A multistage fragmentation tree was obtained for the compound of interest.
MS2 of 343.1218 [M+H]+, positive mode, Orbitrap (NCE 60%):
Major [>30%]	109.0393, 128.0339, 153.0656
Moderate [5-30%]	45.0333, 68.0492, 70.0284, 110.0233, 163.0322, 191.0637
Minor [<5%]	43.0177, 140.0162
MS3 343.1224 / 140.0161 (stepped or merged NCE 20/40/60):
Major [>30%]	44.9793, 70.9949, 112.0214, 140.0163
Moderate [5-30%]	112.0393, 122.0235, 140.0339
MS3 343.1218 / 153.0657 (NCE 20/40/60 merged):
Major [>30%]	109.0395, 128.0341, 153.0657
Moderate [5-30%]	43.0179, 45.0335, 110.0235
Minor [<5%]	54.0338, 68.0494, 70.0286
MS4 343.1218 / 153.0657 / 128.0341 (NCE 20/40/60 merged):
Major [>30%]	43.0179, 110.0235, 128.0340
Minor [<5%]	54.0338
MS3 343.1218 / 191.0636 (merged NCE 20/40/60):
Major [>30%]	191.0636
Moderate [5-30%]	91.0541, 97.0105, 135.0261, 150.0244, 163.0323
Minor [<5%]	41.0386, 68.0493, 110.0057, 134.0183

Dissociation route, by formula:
C17H19N4O2S+, minus C10H10N2S gives C7H9N2O2+
C17H19N4O2S+, minus C7H8N2O2 gives C10H11N2S+
Candidate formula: C17H18N4O2S. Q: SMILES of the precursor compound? Cc1cc(C(=O)NCCn2nc(-c3cccs3)cc2C2CC2)no1.
